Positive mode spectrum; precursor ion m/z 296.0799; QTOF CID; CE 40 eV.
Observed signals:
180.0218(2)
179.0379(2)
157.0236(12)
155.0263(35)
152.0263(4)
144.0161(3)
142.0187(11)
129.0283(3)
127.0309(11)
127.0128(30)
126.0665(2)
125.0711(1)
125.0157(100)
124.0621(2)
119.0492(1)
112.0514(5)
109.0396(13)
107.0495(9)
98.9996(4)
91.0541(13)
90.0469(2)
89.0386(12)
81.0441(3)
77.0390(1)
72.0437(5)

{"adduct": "[M+H]+", "formula": "C13H14ClN3O3", "smiles": "CCc1nonc1NC(=O)COc1ccc(Cl)cc1C"}
